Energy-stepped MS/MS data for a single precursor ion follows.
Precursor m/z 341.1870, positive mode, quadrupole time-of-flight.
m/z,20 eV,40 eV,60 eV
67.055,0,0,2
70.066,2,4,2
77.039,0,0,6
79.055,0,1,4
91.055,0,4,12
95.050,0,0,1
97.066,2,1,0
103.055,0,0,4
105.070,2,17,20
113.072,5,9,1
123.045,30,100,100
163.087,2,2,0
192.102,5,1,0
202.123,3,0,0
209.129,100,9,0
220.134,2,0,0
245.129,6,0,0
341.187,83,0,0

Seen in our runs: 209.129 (C11H17N2O2+) tops the low-energy scan, 123.045 (C7H7O2+) tops the high-energy scan.
Give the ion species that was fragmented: [M+H]+. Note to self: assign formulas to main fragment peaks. 209.129 C11H17N2O2+; 123.045 C7H7O2+; 105.070 C8H9+; 91.055 C7H7+. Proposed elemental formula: C20H24N2O3. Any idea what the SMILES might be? Cc1cc(C)c(C(=O)NC2CCN(C(=O)CCc3ccccc3)C2)o1.
